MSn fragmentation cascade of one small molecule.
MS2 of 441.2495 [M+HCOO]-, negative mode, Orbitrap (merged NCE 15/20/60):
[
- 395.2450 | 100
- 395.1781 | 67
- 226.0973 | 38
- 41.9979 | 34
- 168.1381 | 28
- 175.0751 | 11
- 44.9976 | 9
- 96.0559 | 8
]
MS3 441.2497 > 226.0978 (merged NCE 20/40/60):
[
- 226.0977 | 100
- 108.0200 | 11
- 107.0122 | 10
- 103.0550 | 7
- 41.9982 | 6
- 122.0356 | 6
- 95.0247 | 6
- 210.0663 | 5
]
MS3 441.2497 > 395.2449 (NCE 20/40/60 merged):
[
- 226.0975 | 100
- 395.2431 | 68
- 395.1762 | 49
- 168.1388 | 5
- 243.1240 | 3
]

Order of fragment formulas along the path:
C24H33N4O4- -(C11H21NO3)-> C13H12N3O-
C24H33N4O4- -(CH2O2)-> C23H31N4O2-
{"formula": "C23H32N4O2", "smiles": "CC(C)C1CCC(C(=O)NC(Cc2ccccc2)C(=O)Nc2cnn(C)c2)CC1"}
